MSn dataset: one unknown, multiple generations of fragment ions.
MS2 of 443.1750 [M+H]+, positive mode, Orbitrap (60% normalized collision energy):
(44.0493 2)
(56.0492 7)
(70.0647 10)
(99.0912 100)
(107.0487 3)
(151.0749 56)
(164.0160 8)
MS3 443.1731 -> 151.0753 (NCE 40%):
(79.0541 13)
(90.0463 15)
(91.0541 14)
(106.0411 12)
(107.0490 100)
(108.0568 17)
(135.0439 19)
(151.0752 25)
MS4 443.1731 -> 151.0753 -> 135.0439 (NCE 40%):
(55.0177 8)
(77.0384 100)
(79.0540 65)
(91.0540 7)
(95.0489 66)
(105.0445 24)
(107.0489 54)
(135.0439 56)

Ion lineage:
C22H27N4O4S+ -(C13H16N4O2S)-> C9H11O2+ -(CH4)-> C8H7O2+
Formula: C22H26N4O4S
Smiles: COc1ccc(CNC(=O)N2CCN(Cc3nc(-c4ccco4)cs3)CC2)cc1OC
